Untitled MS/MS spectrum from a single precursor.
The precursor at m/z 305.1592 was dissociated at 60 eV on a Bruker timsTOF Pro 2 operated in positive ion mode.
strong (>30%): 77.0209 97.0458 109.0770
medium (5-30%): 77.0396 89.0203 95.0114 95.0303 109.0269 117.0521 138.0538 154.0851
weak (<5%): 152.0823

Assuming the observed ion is [M+H]+, M is 305.1592 - 1.0073 = 304.1519 Da.
22 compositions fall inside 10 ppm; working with C13H19F3N4O (+2.7 ppm; RDBE 5).
My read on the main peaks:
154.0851 C6H11F3N+, loss of C7H9N3O
138.0538 C5H7F3N+, loss of C8H13N3O
117.0521 C6H7F2+, loss of C7H13FN4O
109.0269 C4H4F3+, loss of C9H16N4O
95.0114 C3H2F3+, loss of C10H18N4O
89.0203 C4H3F2+, loss of C9H17FN4O
77.0209 C3H3F2+, loss of C10H17FN4O
With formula C13H19F3N4O, the structure that explains the spectrum is C(Cc1cnn(C)c1)NC(=O)N1CCCC(C(F)(F)F)C1.
Stereochemistry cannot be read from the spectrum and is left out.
